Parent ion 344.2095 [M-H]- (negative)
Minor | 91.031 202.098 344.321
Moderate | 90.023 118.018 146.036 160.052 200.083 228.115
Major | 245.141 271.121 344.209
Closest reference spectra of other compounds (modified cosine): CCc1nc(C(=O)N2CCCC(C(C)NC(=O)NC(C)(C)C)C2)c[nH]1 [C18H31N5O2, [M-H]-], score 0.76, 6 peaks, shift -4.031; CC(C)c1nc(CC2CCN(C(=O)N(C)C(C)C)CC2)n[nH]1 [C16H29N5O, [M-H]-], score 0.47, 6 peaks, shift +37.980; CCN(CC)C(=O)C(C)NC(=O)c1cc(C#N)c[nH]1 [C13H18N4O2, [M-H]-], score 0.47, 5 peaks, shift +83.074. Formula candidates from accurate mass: C9H29FN9O2P (+0.6 ppm), C18H27N5O2 (+0.9 ppm), C16H32N3O3P (-3.9 ppm), C17H32ClN3O2 (-4.4 ppm), C13H27F4N5O (+4.6 ppm); 18 CHNOPSFCl formulas within 10 ppm. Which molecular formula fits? C18H27N5O2. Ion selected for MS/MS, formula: C18H26N5O2-. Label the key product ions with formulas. 271.121 C14H15N4O2-; 245.141 C13H17N4O-; 228.115 C13H14N3O-; 200.083 C11H10N3O-; 160.052 C8H6N3O-. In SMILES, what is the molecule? CC(NC(=O)NC(C)(C)C)C1CCCN(C(=O)c2c[nH]c(C#N)c2)C1. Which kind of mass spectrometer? Bruker timsTOF Pro 2. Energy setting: stepped 20/40/60 eV. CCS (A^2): 182.6.
